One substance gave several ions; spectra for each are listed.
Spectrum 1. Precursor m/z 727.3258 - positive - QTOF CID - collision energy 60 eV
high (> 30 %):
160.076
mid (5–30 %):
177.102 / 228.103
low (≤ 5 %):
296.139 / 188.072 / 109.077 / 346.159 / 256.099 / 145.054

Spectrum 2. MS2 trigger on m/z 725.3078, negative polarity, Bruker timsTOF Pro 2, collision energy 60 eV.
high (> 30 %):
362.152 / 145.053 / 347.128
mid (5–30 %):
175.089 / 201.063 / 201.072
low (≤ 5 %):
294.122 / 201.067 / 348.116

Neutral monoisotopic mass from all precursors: 363.1593 from 727.3258 as [2M+H]+, 363.1575 from 725.3078 as [2M-H]-.
1. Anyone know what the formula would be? C21H21N3O3
2. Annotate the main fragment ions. from the [2M-H]- precursor, 362.152 C21H20N3O3-, 175.089 C10H11N2O-
3. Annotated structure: COc1ccc2[nH]cc(CC(=O)Nc3cccc(NC(=O)C4CC4)c3)c2c1
